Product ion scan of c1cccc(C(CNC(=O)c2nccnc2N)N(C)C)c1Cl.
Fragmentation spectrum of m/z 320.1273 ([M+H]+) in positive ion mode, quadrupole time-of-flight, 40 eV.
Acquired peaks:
strong (>30%): 94.040 [C4H4N3+]
medium (5-30%): 67.029 122.035 [C5H4N3O+]
weak (<5%): 137.016 [C8H6Cl+] 154.042 [C8H9ClN+] 257.060 [C13H10ClN4+]
Ion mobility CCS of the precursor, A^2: 172.5
